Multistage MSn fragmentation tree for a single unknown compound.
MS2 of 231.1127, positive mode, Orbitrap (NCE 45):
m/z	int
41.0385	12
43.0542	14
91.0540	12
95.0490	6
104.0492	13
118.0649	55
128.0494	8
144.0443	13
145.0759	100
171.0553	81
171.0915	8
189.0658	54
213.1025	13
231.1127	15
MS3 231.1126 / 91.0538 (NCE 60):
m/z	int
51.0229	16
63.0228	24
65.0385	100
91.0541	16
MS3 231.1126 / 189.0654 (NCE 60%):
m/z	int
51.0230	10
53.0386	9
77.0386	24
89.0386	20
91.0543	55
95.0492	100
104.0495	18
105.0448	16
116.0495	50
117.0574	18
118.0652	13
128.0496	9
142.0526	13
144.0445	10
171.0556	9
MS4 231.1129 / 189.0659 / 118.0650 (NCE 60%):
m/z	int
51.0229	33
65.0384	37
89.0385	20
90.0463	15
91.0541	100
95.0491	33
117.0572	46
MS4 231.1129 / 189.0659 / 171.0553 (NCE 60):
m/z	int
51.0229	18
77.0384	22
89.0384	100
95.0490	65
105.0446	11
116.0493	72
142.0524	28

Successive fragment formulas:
C13H15N2O2+, minus C3H6 gives C10H9N2O2+, minus H2O gives C10H7N2O+
1. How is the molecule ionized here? [M+H]+
2. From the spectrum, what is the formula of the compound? C13H14N2O2
3. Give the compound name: 1-phenyl-3-(propan-2-yl)-1H-pyrazole-4-carboxylic acid
4. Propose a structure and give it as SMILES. CC(C)c1nn(-c2ccccc2)cc1C(=O)O
